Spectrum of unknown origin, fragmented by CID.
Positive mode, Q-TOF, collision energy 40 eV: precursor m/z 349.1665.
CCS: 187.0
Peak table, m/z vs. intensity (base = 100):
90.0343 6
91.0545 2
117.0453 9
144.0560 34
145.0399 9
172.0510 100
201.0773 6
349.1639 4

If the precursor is [M+H]+, then M = 349.1665 - 1.0073 = 348.1592 Da.
Taking C20H20N4O2 from the 64 candidates at 10 ppm (+1.7 ppm error, RDBE 13).
Peak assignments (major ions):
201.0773 C10H9N4O+, loss of C10H12O
172.0510 C9H6N3O+, loss of C11H15NO
144.0560 C8H6N3+, loss of C12H15NO2
90.0343 C6H4N+, loss of C14H17N3O2
Bond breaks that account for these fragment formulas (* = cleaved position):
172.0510 *C(=O)c1cccc(-n2cncn2)c1
144.0560 *c1cccc(-n2cncn2)c1
Best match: c1(-n2cncn2)cccc(C(=O)N2CCC(CO)(c3ccccc3)C2)c1 [C20H20N4O2]
Record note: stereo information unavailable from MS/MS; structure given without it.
